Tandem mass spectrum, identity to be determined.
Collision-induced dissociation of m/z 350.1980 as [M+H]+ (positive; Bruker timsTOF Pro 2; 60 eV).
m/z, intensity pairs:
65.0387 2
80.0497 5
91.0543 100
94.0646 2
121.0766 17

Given [M+H]+, one obtains M = 350.1980 - 1.0073 = 349.1907 Da.
Of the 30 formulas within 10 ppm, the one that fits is C20H23N5O (+1.3 ppm, RDBE 12).
Top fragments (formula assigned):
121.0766 C7H9N2+, loss of C13H15N3O
91.0543 C7H7+, loss of C13H17N5O; benzyl/tropylium
80.0497 C5H6N+, loss of C15H18N4O
Suggested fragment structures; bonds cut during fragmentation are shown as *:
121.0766 *N(C)Cc1ccncc1
91.0543 *Cc1ccccc1
80.0497 *c1ccncc1
Which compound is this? 3-[1-(1-benzyl-1H-pyrazol-4-yl)ethyl]-1-methyl-1-[(pyridin-4-yl)methyl]urea, C20H23N5O, SMILES CC(NC(=O)N(C)Cc1ccncc1)c1cnn(Cc2ccccc2)c1.
